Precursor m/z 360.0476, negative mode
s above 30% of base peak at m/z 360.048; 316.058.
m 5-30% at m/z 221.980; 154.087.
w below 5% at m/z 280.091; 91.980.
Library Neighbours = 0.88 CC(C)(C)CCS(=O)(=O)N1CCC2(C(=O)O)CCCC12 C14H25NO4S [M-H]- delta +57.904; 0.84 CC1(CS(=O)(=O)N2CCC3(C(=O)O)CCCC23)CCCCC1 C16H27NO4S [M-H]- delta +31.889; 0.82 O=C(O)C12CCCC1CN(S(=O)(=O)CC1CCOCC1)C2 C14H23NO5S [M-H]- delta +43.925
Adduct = [M-H]-
Neutral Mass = 361.0551
Formula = C15H17ClFNO4S
Smiles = O=C(O)C1CN(S(=O)(=O)Cc2cc(F)ccc2Cl)CC1C1CC1
Instrument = Bruker timsTOF Pro 2
Collision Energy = 20 eV
Ccs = 177.0
